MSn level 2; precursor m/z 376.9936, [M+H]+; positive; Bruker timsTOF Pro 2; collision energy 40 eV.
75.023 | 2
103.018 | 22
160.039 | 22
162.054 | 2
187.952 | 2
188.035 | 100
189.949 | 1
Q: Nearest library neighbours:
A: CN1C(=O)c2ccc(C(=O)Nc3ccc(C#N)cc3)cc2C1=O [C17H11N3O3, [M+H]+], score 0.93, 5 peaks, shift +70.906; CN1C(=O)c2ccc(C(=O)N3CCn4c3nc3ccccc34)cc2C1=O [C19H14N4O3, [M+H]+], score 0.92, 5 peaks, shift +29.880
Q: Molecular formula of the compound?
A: C16H10BrFN2O3
Q: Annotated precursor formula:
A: C16H11BrFN2O3+
Q: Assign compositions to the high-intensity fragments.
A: 188.035 C10H6NO3+; 160.039 C9H6NO2+; 103.018 C7H3O+
Q: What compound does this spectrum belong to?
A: N-(4-bromo-2-fluorophenyl)-2-methyl-1,3-dioxo-2,3-dihydro-1H-isoindole-5-carboxamide
Q: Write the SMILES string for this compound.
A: c12cc(C(=O)Nc3ccc(Br)cc3F)ccc1C(=O)N(C)C2=O
